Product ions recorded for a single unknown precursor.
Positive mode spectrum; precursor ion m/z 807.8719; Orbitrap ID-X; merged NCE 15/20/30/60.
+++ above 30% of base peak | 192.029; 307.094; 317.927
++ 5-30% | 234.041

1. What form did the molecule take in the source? [M+H]+
2. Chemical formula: C18H24I3N3O9
3. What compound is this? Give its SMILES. O=C(NCC(O)CO)c1c(I)c(C(=O)NCC(O)CO)c(I)c(N(CCO)C(=O)CO)c1I
4. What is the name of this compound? ioversol
